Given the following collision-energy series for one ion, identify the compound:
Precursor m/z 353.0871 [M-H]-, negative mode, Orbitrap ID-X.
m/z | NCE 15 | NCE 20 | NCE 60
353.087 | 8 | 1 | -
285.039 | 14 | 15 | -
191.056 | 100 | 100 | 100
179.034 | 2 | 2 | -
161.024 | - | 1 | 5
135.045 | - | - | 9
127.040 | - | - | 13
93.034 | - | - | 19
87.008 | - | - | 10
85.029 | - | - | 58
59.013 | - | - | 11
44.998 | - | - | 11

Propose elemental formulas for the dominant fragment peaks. 285.039 C15H9O6-; 191.056 C7H11O6-; 127.040 C6H7O3-; 93.034 C6H5O-; 85.029 C4H5O2-; 59.013 C2H3O2-; 44.998 CHO2-. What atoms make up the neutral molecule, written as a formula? C16H18O9. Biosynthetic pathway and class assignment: Shikimates and Phenylpropanoids; Phenylpropanoids (C6-C3). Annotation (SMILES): O=C(C=Cc1ccc(O)c(O)c1)OC1(C(=O)O)CC(O)C(O)C(O)C1. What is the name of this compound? 1-Caffeoylquinic acid.
